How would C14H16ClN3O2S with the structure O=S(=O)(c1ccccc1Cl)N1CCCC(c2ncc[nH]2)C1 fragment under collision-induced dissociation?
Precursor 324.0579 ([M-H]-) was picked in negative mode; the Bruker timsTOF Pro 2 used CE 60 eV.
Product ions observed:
| m/z | rel. int. |
|---|---|
| 63.963 | 6 |
| 64.970 | 7 |
| 67.030 | 5 |
| 77.966 | 100 |
| 80.037 | 11 |
| 80.040 | 8 |
| 90.035 | 54 |
| 98.931 | 5 |
| 111.000 | 5 |
| 112.002 | 5 |
| 121.076 | 5 |
| 126.012 | 18 |
| 150.102 | 15 |
| 150.108 | 4 |
| 174.964 | 4 |
| 189.973 | 10 |
Collision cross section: 166.9
